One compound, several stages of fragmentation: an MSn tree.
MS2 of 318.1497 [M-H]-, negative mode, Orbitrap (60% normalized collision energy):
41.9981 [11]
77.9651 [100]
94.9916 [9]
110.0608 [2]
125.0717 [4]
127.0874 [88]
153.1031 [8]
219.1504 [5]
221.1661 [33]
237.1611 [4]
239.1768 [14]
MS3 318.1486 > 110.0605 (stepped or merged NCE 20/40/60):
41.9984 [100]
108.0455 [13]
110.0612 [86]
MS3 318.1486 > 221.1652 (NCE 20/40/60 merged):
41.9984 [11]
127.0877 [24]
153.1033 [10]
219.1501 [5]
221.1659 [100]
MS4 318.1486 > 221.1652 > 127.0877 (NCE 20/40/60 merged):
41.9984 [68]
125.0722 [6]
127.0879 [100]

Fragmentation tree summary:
C13H24N3O4S- -(C7H16N2O3S)-> C6H8NO-
C13H24N3O4S- -(H3NO3S)-> C13H21N2O- -(C7H10)-> C6H11N2O-
{"formula": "C13H25N3O4S", "smiles": "NS(=O)(=O)N1CCC(C(=O)NC2CCC(CO)CC2)CC1"}
